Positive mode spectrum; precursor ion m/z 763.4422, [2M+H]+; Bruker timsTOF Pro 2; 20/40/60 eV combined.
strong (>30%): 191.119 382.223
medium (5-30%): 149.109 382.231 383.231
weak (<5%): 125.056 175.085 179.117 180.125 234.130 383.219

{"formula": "C21H27N5O2", "smiles": "c1(CNC(=O)N(Cc2ccccn2)C2CC2)ccc(N2CCOC(C)C2)nc1"}
